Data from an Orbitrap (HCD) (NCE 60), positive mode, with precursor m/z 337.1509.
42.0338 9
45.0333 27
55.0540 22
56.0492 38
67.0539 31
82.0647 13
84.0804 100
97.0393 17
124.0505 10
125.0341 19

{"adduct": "[M+H]+", "candidate_formulas": "C11H16F4N8 (+0.6 ppm), C15H20N4O5 (+0.8 ppm), C16H16N8O (-3.2 ppm); 27 CHNOPSFCl formulas within 5 ppm", "formula": "C15H20N4O5", "smiles": "COCCC(=O)N1CCC(NC(=O)c2cnc(C(=O)O)cn2)CC1"}
